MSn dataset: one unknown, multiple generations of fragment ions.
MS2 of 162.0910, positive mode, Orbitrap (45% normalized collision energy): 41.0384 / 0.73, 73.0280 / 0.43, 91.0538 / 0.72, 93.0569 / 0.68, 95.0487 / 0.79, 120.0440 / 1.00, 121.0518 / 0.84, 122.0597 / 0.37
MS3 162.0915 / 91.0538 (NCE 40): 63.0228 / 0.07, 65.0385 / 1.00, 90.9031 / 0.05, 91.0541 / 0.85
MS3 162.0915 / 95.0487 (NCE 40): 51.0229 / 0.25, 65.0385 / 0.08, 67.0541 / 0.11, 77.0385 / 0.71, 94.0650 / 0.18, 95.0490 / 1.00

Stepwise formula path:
C10H12NO+, minus C3H5NO gives C7H7+
1. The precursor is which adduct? [M+H-H2O]+
2. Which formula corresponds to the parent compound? C10H13NO2
3. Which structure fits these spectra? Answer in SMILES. c1c(C(=O)O)c(C)n(C2CC2)c1C
